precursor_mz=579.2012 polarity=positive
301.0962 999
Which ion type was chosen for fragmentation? [2M+Na]+. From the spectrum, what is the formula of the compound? C14H15FN2O3. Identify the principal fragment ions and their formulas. 301.0962 C14H15FN2NaO3+. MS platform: Bruker timsTOF Pro 2. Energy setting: 20 eV. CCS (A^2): 225.6.
